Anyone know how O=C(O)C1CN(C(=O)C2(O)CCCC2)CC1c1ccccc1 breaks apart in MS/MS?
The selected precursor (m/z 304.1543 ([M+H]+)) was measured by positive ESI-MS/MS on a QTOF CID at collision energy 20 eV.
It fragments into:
(95.0498,135) / (172.0769,90) / (174.0924,141) / (192.1029,458) / (218.0820,374) / (258.1495,93) / (286.1442,999) / (304.1543,247)
CCS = 170.6
